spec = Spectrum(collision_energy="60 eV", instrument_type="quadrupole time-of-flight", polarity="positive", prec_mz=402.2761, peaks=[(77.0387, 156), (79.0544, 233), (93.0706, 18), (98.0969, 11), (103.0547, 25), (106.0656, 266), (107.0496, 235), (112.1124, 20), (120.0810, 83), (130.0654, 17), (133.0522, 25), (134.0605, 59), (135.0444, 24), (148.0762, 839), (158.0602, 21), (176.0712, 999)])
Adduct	[M+H]+
Neutral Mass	401.2678
Fragments	176.0712 C10H10NO2+; 148.0762 C9H10NO+; 134.0605 C8H8NO+; 120.0810 C8H10N+; 107.0496 C7H7O+; 106.0656 C7H8N+; 79.0544 C6H7+; 77.0387 C6H5+
Diagnostic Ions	77.0387 = phenyl
Formula	C23H35N3O3
Groups	amide; tertiary amine; benzene ring; piperidine; morpholine
Smiles	Cc1ccc(C(=O)N2CCC(CCN3CC(C)OC(C)C3)CC2)cc1NC(C)=O
